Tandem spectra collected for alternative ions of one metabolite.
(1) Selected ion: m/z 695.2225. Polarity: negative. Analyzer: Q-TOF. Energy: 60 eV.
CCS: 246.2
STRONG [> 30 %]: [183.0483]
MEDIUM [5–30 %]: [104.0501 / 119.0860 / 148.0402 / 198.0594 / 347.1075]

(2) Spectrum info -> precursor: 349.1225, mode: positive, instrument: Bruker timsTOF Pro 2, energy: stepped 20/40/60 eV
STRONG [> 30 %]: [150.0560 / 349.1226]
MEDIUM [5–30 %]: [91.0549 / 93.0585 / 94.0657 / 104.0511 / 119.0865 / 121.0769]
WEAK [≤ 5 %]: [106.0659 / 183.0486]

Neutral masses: 348.1149 from 695.2225 as [2M-H]-, 348.1152 from 349.1225 as [M+H]+.
- what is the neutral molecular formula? C17H20N2O4S
- Major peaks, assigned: from the [2M-H]- precursor, 198.0594 C9H12NO2S-; 183.0483 C9H11O2S-; 148.0402 C8H6NO2-; 119.0860 C9H11-; 104.0501 C7H6N-
- Compound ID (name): 3-(pyridin-4-yl)-2-(2,4,6-trimethylbenzenesulfonamido)propanoic acid
- Propose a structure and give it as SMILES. O=C(O)C(Cc1ccncc1)NS(=O)(=O)c1c(C)cc(C)cc1C
